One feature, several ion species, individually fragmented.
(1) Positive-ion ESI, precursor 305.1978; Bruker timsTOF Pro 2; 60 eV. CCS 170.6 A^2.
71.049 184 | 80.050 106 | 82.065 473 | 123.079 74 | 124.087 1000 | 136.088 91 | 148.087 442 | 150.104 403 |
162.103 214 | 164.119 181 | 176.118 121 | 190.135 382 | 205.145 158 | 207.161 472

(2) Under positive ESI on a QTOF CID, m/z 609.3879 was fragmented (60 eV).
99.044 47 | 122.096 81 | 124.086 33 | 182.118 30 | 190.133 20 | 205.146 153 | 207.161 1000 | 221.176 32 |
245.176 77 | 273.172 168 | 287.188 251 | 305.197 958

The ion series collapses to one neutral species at 304.1905 from 305.1978 as [M+H]+; 304.1903 from 609.3879 as [2M+H]+.
- Formula: C16H24N4O2
- Peak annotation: from the [M+H]+ precursor, 207.161 C11H19N4+, 150.104 C8H12N3+, 148.087 C8H10N3+, 124.087 C6H10N3+, 82.065 C5H8N+
- Name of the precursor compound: rac-1-[(1R,2R)-2-methoxycyclopropanecarbonyl]-4-{5H,6H,7H,8H-[1,2,4]triazolo[4,3-a]pyridin-3-yl}piperidine
- Top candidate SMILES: COC1CC1C(=O)N1CCC(c2nnc3n2CCCC3)CC1
